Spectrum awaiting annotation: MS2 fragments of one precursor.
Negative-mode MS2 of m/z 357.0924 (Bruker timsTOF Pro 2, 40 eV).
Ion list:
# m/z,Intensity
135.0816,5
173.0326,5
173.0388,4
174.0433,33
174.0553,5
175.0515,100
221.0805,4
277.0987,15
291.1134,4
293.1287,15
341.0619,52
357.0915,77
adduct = [M-H]-
fragments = 341.0619 C17H13N2O4S-; 175.0515 C9H7N2O2-; 174.0433 C9H6N2O2-
formula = C18H18N2O4S
groups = imide, aniline nitrogen, sulfonamide, benzene ring
smiles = CC(C)c1cccc(S(=O)(=O)Nc2cccc3c2C(=O)N(C)C3=O)c1
name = N-(2-methyl-1,3-dioxo-2,3-dihydro-1H-isoindol-4-yl)-3-(propan-2-yl)benzene-1-sulfonamide
